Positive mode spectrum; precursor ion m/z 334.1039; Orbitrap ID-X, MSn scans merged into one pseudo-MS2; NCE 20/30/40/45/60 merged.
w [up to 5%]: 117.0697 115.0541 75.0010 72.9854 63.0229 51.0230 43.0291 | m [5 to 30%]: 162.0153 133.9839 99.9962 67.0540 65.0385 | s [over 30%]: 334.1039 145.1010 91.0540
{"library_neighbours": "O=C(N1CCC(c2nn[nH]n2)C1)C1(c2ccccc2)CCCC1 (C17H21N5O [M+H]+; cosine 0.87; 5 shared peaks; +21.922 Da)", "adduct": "[M+H]+", "formula": "C16H19N3OS2", "precursor_ion": "C16H20N3OS2+", "smiles": "CCSc1nnc(NC(=O)C2(c3ccccc3)CCCC2)s1"}
